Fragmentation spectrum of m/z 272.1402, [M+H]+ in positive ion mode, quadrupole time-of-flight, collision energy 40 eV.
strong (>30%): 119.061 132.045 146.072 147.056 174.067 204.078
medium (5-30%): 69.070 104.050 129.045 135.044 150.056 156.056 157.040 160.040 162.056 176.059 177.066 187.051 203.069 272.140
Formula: C15H17N3O2
Smiles: Nc1[nH]nc(C2CCCC2)c1-c1ccc2c(c1)OCO2
